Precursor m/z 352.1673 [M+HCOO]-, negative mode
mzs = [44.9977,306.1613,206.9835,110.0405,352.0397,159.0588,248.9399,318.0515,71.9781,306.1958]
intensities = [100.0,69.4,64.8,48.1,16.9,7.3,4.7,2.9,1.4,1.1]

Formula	C16H22FN3O2
Rdbe	7
Instrument	Orbitrap ID-X
Collision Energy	NCE 20%
